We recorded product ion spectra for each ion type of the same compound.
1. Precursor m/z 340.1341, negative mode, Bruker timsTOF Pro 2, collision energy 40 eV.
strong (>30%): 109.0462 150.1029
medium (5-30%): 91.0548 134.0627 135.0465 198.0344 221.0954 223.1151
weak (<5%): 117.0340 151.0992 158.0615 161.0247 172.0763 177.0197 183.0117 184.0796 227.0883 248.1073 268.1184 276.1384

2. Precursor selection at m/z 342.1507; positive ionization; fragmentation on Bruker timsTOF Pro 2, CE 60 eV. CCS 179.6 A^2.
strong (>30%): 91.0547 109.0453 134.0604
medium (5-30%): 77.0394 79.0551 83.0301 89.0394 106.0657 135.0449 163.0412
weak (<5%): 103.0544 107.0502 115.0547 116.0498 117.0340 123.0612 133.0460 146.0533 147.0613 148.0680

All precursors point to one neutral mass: 341.1414 from 340.1341 as [M-H]-, 341.1434 from 342.1507 as [M+H]+.
{"formula": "C20H20FNO3", "fragments": "from the [M-H]- precursor, 248.1073 C17H14NO-, 117.0340 C8H5O-, 109.0462 C7H6F-, 91.0548 C7H7-", "smiles": "O=C(O)Cc1cccc(C(=O)NC2(Cc3cccc(F)c3)CCC2)c1"}
